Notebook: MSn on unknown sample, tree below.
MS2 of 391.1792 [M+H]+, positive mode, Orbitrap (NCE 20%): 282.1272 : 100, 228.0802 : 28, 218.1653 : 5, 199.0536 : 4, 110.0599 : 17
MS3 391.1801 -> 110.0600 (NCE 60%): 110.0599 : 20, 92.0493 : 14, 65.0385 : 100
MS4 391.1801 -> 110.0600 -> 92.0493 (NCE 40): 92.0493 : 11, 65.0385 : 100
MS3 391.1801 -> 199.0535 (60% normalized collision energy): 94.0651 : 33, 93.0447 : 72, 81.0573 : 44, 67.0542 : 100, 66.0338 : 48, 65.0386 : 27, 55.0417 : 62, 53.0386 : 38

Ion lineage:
C19H27N4O3S+ -(C13H19N3O2S)-> C6H8NO+ -(H2O)-> C6H6N+
C19H27N4O3S+ -(C11H16N2O)-> C8H11N2O2S+
FORMULA	C19H26N4O3S
SMILES	Cc1cccnc1OC1CCN(S(=O)(=O)c2c3c(nn2C)CCCC3)CC1
